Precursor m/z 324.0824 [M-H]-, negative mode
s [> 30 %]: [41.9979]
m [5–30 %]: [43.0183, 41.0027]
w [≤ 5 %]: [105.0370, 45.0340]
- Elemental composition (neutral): C14H16FN3O3S
- SMILES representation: CCOCCSc1nnc(CNC(=O)c2ccc(F)cc2)o1
- MS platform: Orbitrap ID-X
- Which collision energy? NCE 60
